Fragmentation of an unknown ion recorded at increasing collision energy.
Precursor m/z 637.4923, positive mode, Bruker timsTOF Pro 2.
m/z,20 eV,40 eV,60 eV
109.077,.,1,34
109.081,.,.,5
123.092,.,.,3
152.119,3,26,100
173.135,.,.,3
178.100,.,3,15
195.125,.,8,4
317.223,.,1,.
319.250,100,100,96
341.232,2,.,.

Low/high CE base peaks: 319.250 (C18H31N4O+) / 152.119 (C8H14N3+).
ADDUCT: [2M+H]+
FRAGMENTS: 319.250 C18H31N4O+; 152.119 C8H14N3+; 109.077 C6H9N2+
FORMULA: C18H30N4O
SMILES: C1CCCC1C(CCC)NC(=O)N1CCCc2c(cnn2C)C1
